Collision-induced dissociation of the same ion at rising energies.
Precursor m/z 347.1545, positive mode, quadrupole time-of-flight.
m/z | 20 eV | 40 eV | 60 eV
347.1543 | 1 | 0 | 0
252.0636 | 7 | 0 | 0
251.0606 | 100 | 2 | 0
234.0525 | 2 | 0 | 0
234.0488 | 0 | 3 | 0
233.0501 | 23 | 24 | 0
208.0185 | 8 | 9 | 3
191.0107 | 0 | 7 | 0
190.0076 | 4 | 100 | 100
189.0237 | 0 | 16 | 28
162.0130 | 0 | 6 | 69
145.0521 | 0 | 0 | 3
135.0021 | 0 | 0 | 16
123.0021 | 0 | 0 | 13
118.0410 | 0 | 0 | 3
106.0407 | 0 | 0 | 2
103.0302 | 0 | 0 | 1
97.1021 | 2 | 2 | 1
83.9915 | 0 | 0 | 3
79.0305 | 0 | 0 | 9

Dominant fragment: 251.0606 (C10H11N4O2S+) at low energy, 190.0076 (C8H4N3OS+) at high energy.
- Adduct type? [M+H]+
- Neutral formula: C17H22N4O2S
- Which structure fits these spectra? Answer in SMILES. CC1CCCCC1OCCNC(=O)c1csc(-c2cnccn2)n1
